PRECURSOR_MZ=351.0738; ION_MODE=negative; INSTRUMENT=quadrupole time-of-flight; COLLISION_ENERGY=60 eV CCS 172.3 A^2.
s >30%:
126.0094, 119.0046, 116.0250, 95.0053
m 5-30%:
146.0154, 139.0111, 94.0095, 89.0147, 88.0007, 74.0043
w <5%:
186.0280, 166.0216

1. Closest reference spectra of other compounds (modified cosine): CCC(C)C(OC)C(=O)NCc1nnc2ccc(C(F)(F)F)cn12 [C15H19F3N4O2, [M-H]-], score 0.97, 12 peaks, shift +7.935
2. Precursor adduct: [M-H]-
3. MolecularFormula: C12H15F3N4O3S
4. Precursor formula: C12H14F3N4O3S-
5. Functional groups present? methoxy; sulfonamide; pyridine; trifluoromethyl
6. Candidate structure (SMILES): C(C(C)OC)S(=O)(=O)NCc1nnc2ccc(C(F)(F)F)cn12
7. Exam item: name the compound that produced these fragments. 2-methoxy-N-{[6-(trifluoromethyl)-[1,2,4]triazolo[4,3-a]pyridin-3-yl]methyl}propane-1-sulfonamide
